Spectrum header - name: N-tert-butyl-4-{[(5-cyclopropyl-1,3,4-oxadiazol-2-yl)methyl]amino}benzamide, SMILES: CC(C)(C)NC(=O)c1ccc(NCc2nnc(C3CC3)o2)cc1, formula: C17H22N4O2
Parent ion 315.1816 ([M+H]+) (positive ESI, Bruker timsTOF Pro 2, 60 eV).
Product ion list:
77.039 = 34
79.054 = 20
103.018 = 22
104.050 = 28
106.065 = 60
111.056 = 22
132.045 = 44
149.071 = 100
CCS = 189.0
